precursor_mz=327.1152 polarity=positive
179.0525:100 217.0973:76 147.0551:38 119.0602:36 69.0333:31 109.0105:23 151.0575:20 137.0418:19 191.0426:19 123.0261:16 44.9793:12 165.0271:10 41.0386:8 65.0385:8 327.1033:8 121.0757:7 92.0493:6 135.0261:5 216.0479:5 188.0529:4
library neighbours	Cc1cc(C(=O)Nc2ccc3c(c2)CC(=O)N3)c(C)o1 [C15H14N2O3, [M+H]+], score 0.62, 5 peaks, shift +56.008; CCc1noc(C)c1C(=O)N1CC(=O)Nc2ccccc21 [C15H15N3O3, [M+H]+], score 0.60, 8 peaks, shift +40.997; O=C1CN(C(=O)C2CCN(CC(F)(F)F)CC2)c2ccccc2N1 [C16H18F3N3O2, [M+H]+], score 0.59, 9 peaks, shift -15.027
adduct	[M+H]+
formula	C18H18N2O2S
fragments	217.0973 C12H13N2O2+, 179.0525 C10H11OS+, 147.0551 C8H7N2O+
rdbe	11
smiles	O=C1CN(C(=O)CCCSc2ccccc2)c2ccccc2N1
instrument	Orbitrap ID-X, MSn scans merged into one pseudo-MS2
collision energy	merged NCE 20/30/40/60
